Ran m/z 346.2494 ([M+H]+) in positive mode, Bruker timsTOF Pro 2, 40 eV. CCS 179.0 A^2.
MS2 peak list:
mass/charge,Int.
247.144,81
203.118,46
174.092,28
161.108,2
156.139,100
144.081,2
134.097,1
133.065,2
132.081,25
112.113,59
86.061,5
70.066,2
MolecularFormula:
C20H31N3O2
Record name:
N-{2-[2-hydroxy-3-(4-methylpiperidin-1-yl)propyl]-1,2,3,4-tetrahydroisoquinolin-5-yl}acetamide
Structure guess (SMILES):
CC(=O)Nc1cccc2c1CCN(CC(O)CN1CCC(C)CC1)C2
